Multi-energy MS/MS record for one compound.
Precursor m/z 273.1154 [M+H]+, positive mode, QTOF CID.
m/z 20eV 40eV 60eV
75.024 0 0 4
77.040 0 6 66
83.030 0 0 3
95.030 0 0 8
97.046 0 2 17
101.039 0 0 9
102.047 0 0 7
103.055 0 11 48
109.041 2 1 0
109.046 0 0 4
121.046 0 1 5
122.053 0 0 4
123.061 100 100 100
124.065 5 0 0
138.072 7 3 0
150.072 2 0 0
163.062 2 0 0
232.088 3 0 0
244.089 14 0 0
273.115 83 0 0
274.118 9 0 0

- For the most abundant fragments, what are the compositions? 123.061 C8H8F+; 97.046 C6H6F+
- Formula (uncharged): C14H13FN4O
- Write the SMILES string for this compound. Cc1cc(CNc2ncnc3onc(C)c23)ccc1F
